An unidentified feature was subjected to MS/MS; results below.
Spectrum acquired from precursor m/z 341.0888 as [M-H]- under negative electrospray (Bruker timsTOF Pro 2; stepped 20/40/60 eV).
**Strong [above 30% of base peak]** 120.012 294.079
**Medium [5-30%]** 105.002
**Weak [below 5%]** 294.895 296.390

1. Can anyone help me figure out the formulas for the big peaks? 120.012 C3H6NO2S-; 105.002 C3H5O2S-
2. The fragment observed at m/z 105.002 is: C3H5O2S-
3. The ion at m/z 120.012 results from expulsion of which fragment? C11H9F2N3
4. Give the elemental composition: C14H16F2N4O2S
5. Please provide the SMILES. c1(C(C)n2cc(CNS(=O)(=O)C3CC3)nn2)ccc(F)cc1F
